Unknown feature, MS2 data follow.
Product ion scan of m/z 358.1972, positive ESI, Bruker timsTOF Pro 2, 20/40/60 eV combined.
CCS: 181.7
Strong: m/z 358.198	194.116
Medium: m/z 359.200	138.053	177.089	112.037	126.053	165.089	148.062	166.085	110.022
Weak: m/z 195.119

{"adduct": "[M+H]+", "formula": "C15H22F3N7", "smiles": "Cn1ncc2c(N)nc(NCCC3CCN(CC(F)(F)F)CC3)nc21"}
